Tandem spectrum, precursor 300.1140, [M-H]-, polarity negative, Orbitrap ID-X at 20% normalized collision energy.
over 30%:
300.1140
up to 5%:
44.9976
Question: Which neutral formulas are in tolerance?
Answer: C11H16F5N3O (-0.3 ppm), C19H15N3O (-0.8 ppm), C13H20ClF4N (-2.5 ppm), C16H16FN3O2 (-4.6 ppm), C10H24ClN3O3S (-4.7 ppm); 19 CHNOPSFCl formulas within 5 ppm
Question: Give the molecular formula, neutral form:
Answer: C19H15N3O
